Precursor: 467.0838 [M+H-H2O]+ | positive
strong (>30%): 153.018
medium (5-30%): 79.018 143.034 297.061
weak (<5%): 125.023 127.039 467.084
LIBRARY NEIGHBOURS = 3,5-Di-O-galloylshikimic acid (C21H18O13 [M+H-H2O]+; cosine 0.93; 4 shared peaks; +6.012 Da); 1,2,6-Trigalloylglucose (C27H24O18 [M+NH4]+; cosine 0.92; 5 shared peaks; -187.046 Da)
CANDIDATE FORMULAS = C15H21Cl2F2N8O2P (+0.1 ppm), C14H25Cl2F6N2O3P (-2.7 ppm), C20H20O14 (+3.7 ppm); 244 CHNOPSFCl formulas within 5 ppm
FORMULA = C20H20O14
PRECURSOR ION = C20H19O13+
FRAGMENTS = 297.061 C13H13O8+; 153.018 C7H5O4+; 143.034 C6H7O4+; 125.023 C6H5O3+; 79.018 C5H3O+
CLASS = Benzenoids / Benzene and substituted derivatives
NP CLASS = Shikimates and Phenylpropanoids; Phenolic acids (C6-C1); Gallotannins
GROUPS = ester; phenol; alcohol; benzene ring
SMILES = O=C(OCC1OC(O)C(O)(COC(=O)c2cc(O)c(O)c(O)c2)C1O)c1cc(O)c(O)c(O)c1
NAME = Hamamelitannin
MAIN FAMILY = Hamamelidaceae
INSTRUMENT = Orbitrap ID-X
COLLISION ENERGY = NCE 15/20/60 merged
